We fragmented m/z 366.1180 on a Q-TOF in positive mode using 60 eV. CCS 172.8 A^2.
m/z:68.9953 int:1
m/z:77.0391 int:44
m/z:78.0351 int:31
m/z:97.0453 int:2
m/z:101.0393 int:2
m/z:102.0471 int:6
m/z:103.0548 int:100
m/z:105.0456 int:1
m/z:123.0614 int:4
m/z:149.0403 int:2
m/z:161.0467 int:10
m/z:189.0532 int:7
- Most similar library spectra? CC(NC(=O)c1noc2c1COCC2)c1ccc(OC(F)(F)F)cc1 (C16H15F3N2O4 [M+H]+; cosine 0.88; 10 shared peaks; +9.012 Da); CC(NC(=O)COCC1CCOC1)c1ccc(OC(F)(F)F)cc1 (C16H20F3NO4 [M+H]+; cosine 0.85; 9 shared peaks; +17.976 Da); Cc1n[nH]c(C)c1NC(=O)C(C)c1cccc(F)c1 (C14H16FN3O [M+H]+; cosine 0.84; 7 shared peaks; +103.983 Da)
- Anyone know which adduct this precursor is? [M+H]+
- Molecular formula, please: C16H14F3N5O2
- MS2 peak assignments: 189.0532 C9H8F3O+; 103.0548 C8H7+; 77.0391 C6H5+
- Please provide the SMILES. Cn1nnc2c(C(=O)NCCc3ccc(OC(F)(F)F)cc3)ccnc21
